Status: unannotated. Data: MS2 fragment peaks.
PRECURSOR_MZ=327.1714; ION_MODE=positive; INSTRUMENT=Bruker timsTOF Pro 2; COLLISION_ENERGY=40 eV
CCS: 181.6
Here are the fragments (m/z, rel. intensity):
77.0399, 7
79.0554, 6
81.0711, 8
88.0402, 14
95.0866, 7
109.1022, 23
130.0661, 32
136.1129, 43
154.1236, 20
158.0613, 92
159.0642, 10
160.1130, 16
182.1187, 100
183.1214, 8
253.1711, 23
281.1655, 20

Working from [M+H]+: M = 327.1714 - 1.0073 = 326.1641 Da.
Filtering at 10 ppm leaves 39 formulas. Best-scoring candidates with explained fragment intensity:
C19H22N2O3 +3.3 ppm, 96%
C13H23N6O2P +6.5 ppm, 98%
C14H20F2N6O -7.8 ppm, 95%
C12H19FN8O2 +8.0 ppm, 98%
Tie-break: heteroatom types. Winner C19H22N2O3 (+3.3 ppm, RDBE 10); runner-up C13H23N6O2P needs more element kinds.
Identify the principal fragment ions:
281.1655 C18H21N2O+, loss of formic acid (or H2O + CO) (CH2O2)
253.1711 C17H21N2+, loss of C2H2O3
182.1187 C10H16NO2+, loss of C9H7NO
158.0613 C10H8NO+, loss of C9H15NO2
136.1129 C9H14N+, loss of C10H9NO3
130.0661 C9H8N+, loss of C10H15NO3
109.1022 C8H13+, loss of C11H10N2O3
Substructures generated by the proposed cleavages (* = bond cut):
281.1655 *C1CC2CCCCC2N1Cc1cc(-c2ccccc2)no1
182.1187 *CN1C(C(=O)O)CC2CCCCC21
158.0613 *Cc1cc(-c2ccccc2)no1
136.1129 *CN1C(*)CC2CCCCC21
We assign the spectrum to 1-[(3-phenyl-1,2-oxazol-5-yl)methyl]-octahydro-1H-indole-2-carboxylic acid, formula C19H22N2O3, SMILES O=C(O)C1CC2CCCCC2N1Cc1cc(-c2ccccc2)no1.
Any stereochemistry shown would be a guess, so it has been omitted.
